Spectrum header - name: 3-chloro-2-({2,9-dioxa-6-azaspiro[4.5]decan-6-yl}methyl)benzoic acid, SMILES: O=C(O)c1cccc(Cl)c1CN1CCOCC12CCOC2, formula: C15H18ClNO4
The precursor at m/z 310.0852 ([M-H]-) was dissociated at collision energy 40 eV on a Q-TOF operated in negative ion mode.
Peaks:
  81.035 / 22 "C5H5O-"
  99.045 / 42 "C5H7O2-"
  111.000 / 21 "C6H4Cl-"
  125.017 / 60 "C7H6Cl-"
  128.049 / 10
  135.997 / 13 "C7H3ClN-"
  142.066 / 10 "C10H8N-"
  152.028 / 100 "C8H7ClN-"
  166.040 / 8
  171.103 / 11
  178.039 / 21
  178.044 / 9 "C10H9ClN-"
  183.013 / 15
